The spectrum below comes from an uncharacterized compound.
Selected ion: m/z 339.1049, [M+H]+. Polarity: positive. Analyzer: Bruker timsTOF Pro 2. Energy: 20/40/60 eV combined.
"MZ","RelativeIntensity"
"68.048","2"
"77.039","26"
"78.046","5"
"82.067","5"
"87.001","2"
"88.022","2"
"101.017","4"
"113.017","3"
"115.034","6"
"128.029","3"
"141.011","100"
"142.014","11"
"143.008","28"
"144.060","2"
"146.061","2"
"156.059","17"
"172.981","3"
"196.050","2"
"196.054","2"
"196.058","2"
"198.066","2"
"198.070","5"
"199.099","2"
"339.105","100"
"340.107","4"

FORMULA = C15H19ClN4OS
SMILES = Cc1nsc(N2CCCN(Cc3cc(O)cc(Cl)c3)CC2)n1
